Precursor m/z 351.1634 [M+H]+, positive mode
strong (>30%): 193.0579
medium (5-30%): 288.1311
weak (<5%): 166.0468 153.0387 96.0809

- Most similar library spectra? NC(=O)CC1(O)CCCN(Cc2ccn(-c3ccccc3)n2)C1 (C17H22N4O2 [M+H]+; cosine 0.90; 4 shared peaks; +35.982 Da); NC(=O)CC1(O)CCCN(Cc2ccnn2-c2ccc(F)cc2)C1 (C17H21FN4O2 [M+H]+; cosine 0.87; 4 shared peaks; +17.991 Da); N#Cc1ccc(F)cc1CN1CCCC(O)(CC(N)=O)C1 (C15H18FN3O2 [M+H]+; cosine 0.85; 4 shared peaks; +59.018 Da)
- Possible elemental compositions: C17H20F2N4O2 (+2.0 ppm), C20H19FN4O (+5.2 ppm), C20H27FS2 (+6.6 ppm); 60 CHNOPSFCl formulas within 10 ppm
- Formula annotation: C17H20F2N4O2
- Assign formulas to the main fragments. 288.1311 C16H16F2N3+; 193.0579 C10H7F2N2+
- Seeing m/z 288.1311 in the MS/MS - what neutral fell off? CH5NO2
- Structural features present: amide; alcohol; tertiary amine; benzene ring; piperidine; pyrazole; aryl fluoride
- Annotated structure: NC(=O)CC1(O)CCCN(Cc2ccn(-c3ccc(F)cc3F)n2)C1
- Substance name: 2-(1-{[1-(2,4-difluorophenyl)-1H-pyrazol-3-yl]methyl}-3-hydroxypiperidin-3-yl)acetamide
- MS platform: Bruker timsTOF Pro 2
- CE: 40 eV
- Collision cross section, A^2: 180.1
